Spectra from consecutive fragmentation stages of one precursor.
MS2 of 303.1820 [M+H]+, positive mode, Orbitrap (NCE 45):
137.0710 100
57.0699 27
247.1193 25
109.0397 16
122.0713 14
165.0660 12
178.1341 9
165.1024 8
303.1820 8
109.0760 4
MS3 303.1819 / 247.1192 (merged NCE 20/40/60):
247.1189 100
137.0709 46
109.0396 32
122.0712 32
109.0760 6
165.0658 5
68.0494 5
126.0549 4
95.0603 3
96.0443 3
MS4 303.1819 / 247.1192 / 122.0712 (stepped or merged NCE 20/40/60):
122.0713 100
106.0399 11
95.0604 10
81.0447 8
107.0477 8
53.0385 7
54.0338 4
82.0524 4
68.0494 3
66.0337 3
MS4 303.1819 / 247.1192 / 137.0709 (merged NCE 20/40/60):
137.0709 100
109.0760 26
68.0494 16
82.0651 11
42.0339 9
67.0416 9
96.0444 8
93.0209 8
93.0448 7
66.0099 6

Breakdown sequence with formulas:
C16H23N4O2+, minus C4H8 gives C12H15N4O2+, minus C6H7NO2 gives C6H8N3+
C16H23N4O2+, minus C4H8 gives C12H15N4O2+, minus C5H6N2O gives C7H9N2O+
{"formula": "C16H22N4O2", "smiles": "COc1ccc(N(C)C(=O)c2cc(C(C)(C)C)nn2C)cn1"}
